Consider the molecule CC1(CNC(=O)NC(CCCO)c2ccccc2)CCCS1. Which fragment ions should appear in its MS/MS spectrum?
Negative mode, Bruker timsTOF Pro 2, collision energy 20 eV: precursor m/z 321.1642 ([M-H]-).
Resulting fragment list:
MZ	INTENSITY
130.0698	100
134.0620	5
164.1057	2
164.1117	4
190.0865	16
321.1640	76
